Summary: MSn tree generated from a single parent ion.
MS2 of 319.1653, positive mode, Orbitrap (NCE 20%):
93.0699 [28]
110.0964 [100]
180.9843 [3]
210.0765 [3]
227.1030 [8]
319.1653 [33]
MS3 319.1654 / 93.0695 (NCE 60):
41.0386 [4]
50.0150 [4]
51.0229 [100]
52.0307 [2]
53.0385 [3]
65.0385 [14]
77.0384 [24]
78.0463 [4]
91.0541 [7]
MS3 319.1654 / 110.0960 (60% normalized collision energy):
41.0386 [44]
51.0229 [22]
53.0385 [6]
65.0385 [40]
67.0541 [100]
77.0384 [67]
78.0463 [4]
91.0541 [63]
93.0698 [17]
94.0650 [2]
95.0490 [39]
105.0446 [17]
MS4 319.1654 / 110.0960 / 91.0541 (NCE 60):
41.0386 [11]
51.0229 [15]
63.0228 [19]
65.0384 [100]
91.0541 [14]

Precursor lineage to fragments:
C17H23N2O4+, minus C10H14N2O4 gives C7H9+
C17H23N2O4+, minus C10H11NO4 gives C7H12N+, minus H5N gives C7H7+
- Which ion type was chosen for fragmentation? [M+H]+
- From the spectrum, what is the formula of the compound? C17H22N2O4
- Write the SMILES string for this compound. COc1cc(NC(=O)N2C3C=CCC2CC3)cc(OC)c1OC
